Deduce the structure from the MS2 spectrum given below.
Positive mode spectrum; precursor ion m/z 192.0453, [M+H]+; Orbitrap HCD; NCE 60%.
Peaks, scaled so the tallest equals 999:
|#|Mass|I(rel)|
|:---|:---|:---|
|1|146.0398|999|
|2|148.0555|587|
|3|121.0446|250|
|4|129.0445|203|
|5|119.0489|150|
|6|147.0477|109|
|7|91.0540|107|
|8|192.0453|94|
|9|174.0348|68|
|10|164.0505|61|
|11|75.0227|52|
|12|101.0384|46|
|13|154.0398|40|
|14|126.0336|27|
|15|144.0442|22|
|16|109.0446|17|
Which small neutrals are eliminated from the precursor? H2O (water) to 174.0348, CO (carbon monoxide) to 164.0505, CO2 (carbon dioxide) to 148.0555, CH2O2 (formic acid (or H2O + CO)) to 146.0398
Candidate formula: C10H6FNO2
Q: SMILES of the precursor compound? O=C(O)c1cc(F)cc2ccncc12
